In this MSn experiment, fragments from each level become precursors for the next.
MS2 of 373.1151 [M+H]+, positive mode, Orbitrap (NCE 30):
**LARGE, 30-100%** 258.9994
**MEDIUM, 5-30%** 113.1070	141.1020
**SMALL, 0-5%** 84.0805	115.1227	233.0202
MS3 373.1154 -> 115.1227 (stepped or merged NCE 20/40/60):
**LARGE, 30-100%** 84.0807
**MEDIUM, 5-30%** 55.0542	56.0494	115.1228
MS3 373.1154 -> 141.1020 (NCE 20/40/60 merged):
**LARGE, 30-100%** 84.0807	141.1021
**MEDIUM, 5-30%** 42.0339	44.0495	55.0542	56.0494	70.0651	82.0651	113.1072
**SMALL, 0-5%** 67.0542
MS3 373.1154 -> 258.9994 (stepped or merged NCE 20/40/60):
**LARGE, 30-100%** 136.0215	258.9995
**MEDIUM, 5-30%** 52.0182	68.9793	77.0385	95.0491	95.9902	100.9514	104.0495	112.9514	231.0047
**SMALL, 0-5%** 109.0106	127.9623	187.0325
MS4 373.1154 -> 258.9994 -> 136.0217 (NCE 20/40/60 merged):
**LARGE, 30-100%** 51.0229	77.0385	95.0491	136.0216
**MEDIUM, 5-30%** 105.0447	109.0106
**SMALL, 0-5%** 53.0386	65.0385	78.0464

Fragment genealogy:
C18H21N4OS2+ -(C12H6N2OS2)-> C6H15N2+
C18H21N4OS2+ -(C11H8N2S2)-> C7H13N2O+
C18H21N4OS2+ -(C6H14N2)-> C12H7N2OS2+
1. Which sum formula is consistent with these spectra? C18H20N4OS2
2. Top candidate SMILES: CNC1CCCN(C(=O)c2cc3sc(Nc4ccccc4)nc3s2)C1
